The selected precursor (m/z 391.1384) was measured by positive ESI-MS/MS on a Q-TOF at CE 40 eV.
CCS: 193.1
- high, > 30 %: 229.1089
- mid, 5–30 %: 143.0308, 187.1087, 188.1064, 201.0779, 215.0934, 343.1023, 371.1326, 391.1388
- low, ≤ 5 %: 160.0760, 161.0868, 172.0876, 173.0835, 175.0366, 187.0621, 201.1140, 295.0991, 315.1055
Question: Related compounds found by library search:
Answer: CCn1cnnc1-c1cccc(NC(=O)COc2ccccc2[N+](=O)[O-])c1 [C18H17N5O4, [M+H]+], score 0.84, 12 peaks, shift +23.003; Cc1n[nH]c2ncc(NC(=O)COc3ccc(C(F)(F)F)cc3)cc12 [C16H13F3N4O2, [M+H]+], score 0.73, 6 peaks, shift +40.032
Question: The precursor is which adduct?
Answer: [M+H]+
Question: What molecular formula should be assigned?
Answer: C19H17F3N4O2
Question: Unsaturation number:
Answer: 12
Question: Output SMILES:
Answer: FC(F)(F)c1cccc(OCC(=O)Nc2cccc(-c3nncn3CC)c2)c1
